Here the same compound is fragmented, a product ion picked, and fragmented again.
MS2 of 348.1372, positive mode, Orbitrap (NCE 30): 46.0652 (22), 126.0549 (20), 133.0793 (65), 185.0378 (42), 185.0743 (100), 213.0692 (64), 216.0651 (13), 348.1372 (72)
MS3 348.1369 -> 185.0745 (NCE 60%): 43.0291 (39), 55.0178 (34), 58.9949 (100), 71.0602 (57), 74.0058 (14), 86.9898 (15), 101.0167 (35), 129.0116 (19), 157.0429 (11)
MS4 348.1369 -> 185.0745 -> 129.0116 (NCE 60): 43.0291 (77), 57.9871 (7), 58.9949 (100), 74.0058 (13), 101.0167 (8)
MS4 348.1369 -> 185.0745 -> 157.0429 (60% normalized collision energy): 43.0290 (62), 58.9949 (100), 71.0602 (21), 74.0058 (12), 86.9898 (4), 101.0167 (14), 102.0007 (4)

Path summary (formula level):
C17H22N3O3S+ -(C9H9NO2)-> C8H13N2OS+ -(C4H8)-> C4H5N2OS+
C17H22N3O3S+ -(C9H9NO2)-> C8H13N2OS+ -(C2H4)-> C6H9N2OS+
1. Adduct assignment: [M+H]+
2. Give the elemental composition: C17H21N3O3S
3. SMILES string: CCN=C1SC(CC(=O)Nc2ccc(C(C)=O)cc2)C(=O)N1CC
